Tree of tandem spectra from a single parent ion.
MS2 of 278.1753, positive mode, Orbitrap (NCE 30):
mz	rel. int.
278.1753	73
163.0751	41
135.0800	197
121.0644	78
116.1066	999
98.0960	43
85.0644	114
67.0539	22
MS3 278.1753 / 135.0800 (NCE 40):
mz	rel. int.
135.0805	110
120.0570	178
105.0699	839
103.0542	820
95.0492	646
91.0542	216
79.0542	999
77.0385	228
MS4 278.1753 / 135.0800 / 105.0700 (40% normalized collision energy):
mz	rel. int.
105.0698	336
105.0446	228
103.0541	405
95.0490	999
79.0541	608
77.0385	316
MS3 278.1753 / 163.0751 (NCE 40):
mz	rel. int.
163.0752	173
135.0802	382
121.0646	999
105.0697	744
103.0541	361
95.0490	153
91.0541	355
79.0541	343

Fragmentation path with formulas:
C16H24NO3+, minus C7H13NO2 gives C9H11O+, minus CH2O gives C8H9+
C16H24NO3+, minus C6H13NO gives C10H11O2+
ADDUCT: [M+H]+
FORMULA: C16H23NO3
SMILES: COc1cccc(CCC(=O)N(C)CC2CCCO2)c1
